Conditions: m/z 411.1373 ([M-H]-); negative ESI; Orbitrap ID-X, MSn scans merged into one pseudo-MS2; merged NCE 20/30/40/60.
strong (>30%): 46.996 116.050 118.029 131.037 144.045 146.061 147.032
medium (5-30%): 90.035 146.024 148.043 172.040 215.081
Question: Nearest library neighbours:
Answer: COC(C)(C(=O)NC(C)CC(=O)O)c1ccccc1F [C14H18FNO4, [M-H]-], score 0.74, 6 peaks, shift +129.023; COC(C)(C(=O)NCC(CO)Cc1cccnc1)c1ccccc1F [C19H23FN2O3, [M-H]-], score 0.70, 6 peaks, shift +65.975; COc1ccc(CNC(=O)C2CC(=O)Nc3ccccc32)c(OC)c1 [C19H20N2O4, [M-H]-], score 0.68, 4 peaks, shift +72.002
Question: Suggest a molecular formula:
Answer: C22H24N2O4S
Question: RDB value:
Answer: 12
Question: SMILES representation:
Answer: c1cc(OCc2ccccc2)cc2ccn(CC(=O)NC(CCSC)C(=O)O)c12
